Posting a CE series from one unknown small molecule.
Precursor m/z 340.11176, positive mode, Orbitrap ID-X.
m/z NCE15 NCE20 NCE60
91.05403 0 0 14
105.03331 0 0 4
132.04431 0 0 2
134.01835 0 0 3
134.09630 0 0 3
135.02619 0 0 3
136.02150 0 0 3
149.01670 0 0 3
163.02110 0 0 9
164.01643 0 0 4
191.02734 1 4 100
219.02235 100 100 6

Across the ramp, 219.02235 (C10H7N2O2S+) is the base peak at the low end and 191.02734 (C9H7N2OS+) at the high end.
adduct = [M+H]+
fragments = 219.02235 C10H7N2O2S+; 191.02734 C9H7N2OS+; 91.05403 C7H7+
formula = C18H17N3O2S
smiles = Cc1cc(C)cc(NC(=O)CSc2ccc(-c3ccco3)nn2)c1
